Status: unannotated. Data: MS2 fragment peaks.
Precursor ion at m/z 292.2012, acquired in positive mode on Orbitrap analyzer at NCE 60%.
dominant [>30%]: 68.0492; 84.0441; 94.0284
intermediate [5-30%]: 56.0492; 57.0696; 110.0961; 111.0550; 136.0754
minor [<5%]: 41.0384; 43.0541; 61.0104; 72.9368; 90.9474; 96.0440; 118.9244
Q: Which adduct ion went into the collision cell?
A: [M+H]+
Q: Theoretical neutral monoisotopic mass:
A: 291.1947
Q: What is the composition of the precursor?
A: C16H26N3O2+
Q: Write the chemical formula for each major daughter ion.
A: 94.0284 C5H4NO+, 84.0441 C4H6NO+, 68.0492 C4H6N+
Q: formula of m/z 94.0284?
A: C5H4NO+
Q: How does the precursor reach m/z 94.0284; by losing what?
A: C11H22N2O
Q: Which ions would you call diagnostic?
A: 57.0696 = butyl cation
Q: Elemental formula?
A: C16H25N3O2
Q: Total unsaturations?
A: 6
Q: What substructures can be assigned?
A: amide, lactam
Q: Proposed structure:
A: C(C)(C)(C)N1CC(NC(=O)c2cccn2C(C)C)CC1=O
